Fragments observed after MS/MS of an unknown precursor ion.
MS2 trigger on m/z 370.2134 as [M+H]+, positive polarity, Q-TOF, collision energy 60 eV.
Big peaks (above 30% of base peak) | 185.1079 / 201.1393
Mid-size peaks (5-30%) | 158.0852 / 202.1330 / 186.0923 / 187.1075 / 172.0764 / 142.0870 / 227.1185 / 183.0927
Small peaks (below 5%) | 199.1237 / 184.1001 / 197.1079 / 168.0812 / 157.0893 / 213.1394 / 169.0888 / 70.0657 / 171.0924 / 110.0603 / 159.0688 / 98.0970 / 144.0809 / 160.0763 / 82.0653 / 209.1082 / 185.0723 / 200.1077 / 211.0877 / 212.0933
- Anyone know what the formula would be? C21H27N3O3
- 2D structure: c1(C(C)C)c(C)nc2ccccc2c1NC(=O)C1CCCN(C(=O)OC)C1
